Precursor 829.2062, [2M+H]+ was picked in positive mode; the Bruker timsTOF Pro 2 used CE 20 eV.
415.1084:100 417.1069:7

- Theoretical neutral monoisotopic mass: 414.1007
- Which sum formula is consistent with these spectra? C19H16ClFN6O2
